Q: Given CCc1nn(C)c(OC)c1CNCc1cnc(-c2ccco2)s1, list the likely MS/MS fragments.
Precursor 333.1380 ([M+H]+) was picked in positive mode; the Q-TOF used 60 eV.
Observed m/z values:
peak_mz = [80.0495,84.0444,97.0107,109.0760,113.0711,123.0137,123.0554,124.0217,125.0710,126.0788,137.0716,138.0788,141.1027,152.0169,153.1024,164.0165]
rel_int = [33,26,12,25,12,25,24,100,15,14,36,44,14,27,23,30]
ion = ["","","","C6H9N2+","C5H9N2O+","C6H5NS+","C6H7N2O+","C6H6NS+","C6H9N2O+","C6H10N2O+","C7H9N2O+","C7H10N2O+","C7H13N2O+","C7H6NOS+","C8H13N2O+","C8H6NOS+"]
